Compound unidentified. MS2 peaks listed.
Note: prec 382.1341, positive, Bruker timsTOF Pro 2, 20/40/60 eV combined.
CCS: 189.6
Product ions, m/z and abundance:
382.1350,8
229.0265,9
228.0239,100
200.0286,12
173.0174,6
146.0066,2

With [M+H]+ as the ion type, we get M = 382.1341 - 1.0073 = 381.1268.
117 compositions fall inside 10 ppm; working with C19H19N5O2S (+2.3 ppm; RDBE 13).
The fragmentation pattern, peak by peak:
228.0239 C11H6N3OS+, loss of C8H14N2O
200.0286 C10H6N3S+, loss of C9H14N2O2
Putative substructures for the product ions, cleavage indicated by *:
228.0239 *C(=O)c1cnn2c(-c3cccs3)ccnc12
200.0286 *c1cnn2c(-c3cccs3)ccnc12
The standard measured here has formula C19H19N5O2S and structure O=C(c1cnn2c(-c3cccs3)ccnc12)N1CCN(C(=O)C2CC2)CC1.
